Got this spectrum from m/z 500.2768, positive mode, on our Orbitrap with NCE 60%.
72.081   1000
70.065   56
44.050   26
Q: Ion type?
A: [M+H]+
Q: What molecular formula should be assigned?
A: C28H33N7O2
Q: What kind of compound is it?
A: Organoheterocyclic compounds > Indoles and derivatives > N-alkylindoles
Q: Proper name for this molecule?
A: osimertinib
Q: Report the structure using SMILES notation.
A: C=CC(=O)Nc1cc(Nc2nccc(-c3cn(C)c4ccccc34)n2)c(OC)cc1N(C)CCN(C)C
